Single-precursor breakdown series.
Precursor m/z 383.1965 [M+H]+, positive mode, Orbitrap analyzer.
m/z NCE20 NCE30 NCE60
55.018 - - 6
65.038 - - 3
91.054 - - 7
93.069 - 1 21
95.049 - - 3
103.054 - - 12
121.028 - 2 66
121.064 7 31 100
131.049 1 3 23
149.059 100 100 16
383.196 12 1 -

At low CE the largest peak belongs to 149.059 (C9H9O2+); by high CE, 121.064 (C8H9O+) is largest.
- So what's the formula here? C22H26N2O4
- What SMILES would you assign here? CCOc1ccc(N2CC(CNC(=O)c3ccccc3OCC)CC2=O)cc1
